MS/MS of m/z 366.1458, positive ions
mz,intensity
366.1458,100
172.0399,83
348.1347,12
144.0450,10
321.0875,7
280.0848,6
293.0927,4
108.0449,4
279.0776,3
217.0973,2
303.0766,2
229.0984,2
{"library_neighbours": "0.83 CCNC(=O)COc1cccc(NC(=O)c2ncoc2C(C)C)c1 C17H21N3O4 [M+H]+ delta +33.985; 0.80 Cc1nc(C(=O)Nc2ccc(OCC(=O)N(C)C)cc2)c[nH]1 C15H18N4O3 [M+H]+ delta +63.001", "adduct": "[M+H]+", "candidate_formulas": "C20H19N3O4 (+2.6 ppm), C11H26Cl2FN5O3 (-3.1 ppm), C15H20ClN7O2 (+5.0 ppm), C13H24FN5O2S2 (+8.2 ppm); 85 CHNOPSFCl formulas within 10 ppm", "formula": "C20H19N3O4", "fragments": "348.1347 C20H18N3O3+, 321.0875 C18H13N2O4+, 293.0927 C17H13N2O3+, 172.0399 C10H6NO2+, 144.0450 C9H6NO+", "neutral_losses": "H2O (water) to 348.1347, C2H7N (dimethylamine or ethylamine) to 321.0875", "smiles": "CN(C)C(=O)COc1ccc(NC(=O)c2cc3ccccc3c(=O)[nH]2)cc1", "name": "N-{4-[(dimethylcarbamoyl)methoxy]phenyl}-1-oxo-1,2-dihydroisoquinoline-3-carboxamide", "instrument": "Bruker timsTOF Pro 2", "collision_energy": "20 eV", "ccs": "181.6"}
